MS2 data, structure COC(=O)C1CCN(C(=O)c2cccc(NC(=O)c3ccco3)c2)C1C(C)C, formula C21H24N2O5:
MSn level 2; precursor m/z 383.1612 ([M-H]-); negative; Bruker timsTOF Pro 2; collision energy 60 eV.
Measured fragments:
**Intermediate, 5-30%** 117.045 122.062 138.092 156.045 161.033 161.037 161.041 187.015
**Dominant, 30-100%** 67.018 118.030 183.055 228.052
